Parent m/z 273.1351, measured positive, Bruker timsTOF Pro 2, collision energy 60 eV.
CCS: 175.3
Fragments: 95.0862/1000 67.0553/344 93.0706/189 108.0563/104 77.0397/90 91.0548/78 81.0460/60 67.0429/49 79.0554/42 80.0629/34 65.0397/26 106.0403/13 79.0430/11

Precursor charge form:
[M+H]+
Formula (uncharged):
C14H16N4O2
Structure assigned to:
5-(5-{bicyclo[2.2.1]heptan-2-yl}-1,2,4-oxadiazol-3-yl)-1H-pyrrole-3-carboxamide
Assigned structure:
c1(C(N)=O)c[nH]c(-c2noc(C3CC4CCC3C4)n2)c1
